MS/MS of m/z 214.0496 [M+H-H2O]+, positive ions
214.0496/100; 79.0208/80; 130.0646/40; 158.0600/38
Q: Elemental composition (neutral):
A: C12H9NO4
Q: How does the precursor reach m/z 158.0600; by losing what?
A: C2O2
Q: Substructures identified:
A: carboxylic acid, amide, benzene ring, furan
Q: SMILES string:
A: O=C(O)c1cccc(NC(=O)c2ccco2)c1
Q: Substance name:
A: 3-(furan-2-amido)benzoic acid
Q: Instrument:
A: Orbitrap ID-X
Q: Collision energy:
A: NCE 20
